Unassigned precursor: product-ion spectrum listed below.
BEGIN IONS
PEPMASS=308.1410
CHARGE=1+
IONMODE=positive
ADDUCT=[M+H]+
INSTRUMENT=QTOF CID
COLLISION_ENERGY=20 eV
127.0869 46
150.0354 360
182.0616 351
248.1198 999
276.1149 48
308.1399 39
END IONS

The [M+H]+ assignment implies a neutral mass of 308.1410 - 1.0073 = 307.1337 Da.
31 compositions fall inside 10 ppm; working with C15H18FN3O3 (+1.6 ppm; RDBE 8).
How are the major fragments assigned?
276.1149 C14H15FN3O2+, loss of methanol (CH4O)
248.1198 C13H15FN3O+, loss of C2H4O2
182.0616 C9H9FNO2+, loss of C6H10N2O
150.0354 C8H5FNO+, loss of C7H14N2O2
127.0869 C6H11N2O+, loss of C9H8FNO2
The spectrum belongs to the C15H18FN3O3 compound COC(=O)c1c(F)cccc1NCc1nnc(C(C)(C)C)o1.
